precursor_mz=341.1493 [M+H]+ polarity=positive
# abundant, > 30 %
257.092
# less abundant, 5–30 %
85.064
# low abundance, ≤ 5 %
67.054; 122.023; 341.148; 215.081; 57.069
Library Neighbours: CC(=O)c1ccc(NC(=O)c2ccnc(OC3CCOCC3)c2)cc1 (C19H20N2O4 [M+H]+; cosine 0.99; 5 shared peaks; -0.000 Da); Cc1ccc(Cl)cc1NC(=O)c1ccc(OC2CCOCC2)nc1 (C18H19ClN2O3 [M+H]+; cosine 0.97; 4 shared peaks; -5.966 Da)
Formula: C19H20N2O4
Smiles: CC(=O)c1cccc(NC(=O)c2ccc(OC3CCOCC3)nc2)c1
Instrument: Orbitrap ID-X
Collision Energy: NCE 20
